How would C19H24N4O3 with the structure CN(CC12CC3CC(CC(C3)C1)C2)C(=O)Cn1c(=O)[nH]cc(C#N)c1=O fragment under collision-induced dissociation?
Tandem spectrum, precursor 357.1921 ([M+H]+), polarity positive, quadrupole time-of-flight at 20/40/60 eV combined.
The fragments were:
peak 67.0545 / 40; peak 77.0389 / 85; peak 79.0545 / 122; peak 80.0131 / 28; peak 81.0700 / 170; peak 91.0545 / 104; peak 93.0700 / 306; peak 95.0857 / 38; peak 107.0243 / 47; peak 107.0858 / 216; peak 121.1013 / 96; peak 149.1330 / 1000; peak 150.0297 / 27; peak 180.1752 / 161; peak 357.1932 / 516
CCS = 190.0
